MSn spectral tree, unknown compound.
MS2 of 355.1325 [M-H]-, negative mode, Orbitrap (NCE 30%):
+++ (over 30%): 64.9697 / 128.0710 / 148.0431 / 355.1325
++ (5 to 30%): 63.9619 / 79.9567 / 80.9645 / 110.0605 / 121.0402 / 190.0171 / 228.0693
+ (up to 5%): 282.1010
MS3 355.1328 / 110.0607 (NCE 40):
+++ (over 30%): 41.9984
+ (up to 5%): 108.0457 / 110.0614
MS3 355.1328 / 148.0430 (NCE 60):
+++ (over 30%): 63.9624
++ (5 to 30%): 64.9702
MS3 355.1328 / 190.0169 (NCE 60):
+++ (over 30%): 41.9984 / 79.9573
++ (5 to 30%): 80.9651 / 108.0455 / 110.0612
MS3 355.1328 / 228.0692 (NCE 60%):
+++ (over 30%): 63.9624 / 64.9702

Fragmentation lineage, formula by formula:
C16H23N2O5S-, minus C10H15NO4S gives C6H8NO-
C16H23N2O5S-, minus C11H13NO3 gives C5H10NO2S-
C16H23N2O5S-, minus C10H15NO gives C6H8NO4S-
C16H23N2O5S-, minus C6H9NO2 gives C10H14NO3S-
What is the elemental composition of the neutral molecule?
C16H24N2O5S
Structure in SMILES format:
COCCN(Cc1ccccc1)S(=O)(=O)N1CCC(C(=O)O)CC1
